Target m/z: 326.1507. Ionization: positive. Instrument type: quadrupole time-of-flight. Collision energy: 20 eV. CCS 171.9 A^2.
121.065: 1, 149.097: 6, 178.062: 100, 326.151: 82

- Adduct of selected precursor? [M+H]+
- Formulas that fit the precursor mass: C18H19N3O3 (+2.4 ppm), C15H23ClF3NO (+4.3 ppm), C13H20ClN7O (+5.0 ppm), C16H16FN7 (-5.2 ppm); 39 CHNOPSFCl formulas within 10 ppm
- Provide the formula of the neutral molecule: C18H19N3O3
- What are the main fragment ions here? 178.062 C8H8N3O2+; 149.097 C10H13O+
- What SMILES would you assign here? COc1ccc(C(C)COC(=O)c2cnc3c(c2)ncn3C)cc1
